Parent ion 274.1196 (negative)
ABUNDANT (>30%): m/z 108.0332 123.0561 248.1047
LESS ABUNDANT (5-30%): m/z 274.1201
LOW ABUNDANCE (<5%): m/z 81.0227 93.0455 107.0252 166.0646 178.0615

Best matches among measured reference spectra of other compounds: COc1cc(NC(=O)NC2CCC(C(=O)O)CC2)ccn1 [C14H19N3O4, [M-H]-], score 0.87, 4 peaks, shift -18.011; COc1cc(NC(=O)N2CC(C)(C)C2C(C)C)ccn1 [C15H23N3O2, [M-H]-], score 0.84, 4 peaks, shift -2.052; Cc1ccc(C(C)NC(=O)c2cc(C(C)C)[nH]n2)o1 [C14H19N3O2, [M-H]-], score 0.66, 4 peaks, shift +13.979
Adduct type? [M-H]-
Possible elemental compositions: C14H17N3O3 (-0.4 ppm), C10H21F3NO2P (+2.5 ppm), C8H18N7O2P (+3.3 ppm), C13H22ClNO3 (-7.1 ppm); 17 CHNOPSFCl formulas within 10 ppm
Based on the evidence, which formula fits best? C14H17N3O3
Key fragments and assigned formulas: 248.1047 C12H14N3O3-; 123.0561 C6H7N2O-; 108.0332 C5H4N2O-; 107.0252 C5H3N2O-
SMILES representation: C#CC1(O)CCN(C(=O)Nc2ccnc(OC)c2)CC1
Instrument: Bruker timsTOF Pro 2
Collision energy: 20/40/60 eV combined
CCS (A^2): 169.0
